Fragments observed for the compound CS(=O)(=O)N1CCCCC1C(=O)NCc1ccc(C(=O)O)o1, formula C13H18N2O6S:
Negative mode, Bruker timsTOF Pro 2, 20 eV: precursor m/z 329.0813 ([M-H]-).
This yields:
Low (below 5%): 329.0826
Mid (5-30%): 285.0830 / 285.0904
High (above 30% of base peak): 78.9854 / 207.1138
CCS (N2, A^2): 178.4
